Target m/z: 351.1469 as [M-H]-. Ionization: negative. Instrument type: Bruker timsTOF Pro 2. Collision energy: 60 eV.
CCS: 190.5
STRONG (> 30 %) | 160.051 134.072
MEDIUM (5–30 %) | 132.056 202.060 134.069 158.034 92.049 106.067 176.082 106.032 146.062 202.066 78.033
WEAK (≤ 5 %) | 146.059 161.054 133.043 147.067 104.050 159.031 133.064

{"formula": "C19H20N4O3", "smiles": "CC(=O)Nc1ccc(C)c(C(=O)Nc2[nH]nc(-c3ccc(C)o3)c2C)c1"}
